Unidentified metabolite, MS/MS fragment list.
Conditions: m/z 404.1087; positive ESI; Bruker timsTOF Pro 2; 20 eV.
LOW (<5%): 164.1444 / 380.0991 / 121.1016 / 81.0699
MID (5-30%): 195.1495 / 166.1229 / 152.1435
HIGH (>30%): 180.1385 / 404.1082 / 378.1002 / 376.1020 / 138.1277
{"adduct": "[M+H]+", "neutral_mass": "403.1008", "precursor_ion": "C18H23BrN5O+", "fragments": "180.1385 C11H18NO+; 166.1229 C10H16NO+; 152.1435 C10H18N+; 138.1277 C9H16N+", "formula": "C18H22BrN5O", "smiles": "O=C(Cn1nnc(-c2ccc(Br)cc2)n1)N1CCC2CCCCC2C1", "name": "2-[5-(4-bromophenyl)-2H-1,2,3,4-tetrazol-2-yl]-1-(decahydroisoquinolin-2-yl)ethan-1-one"}
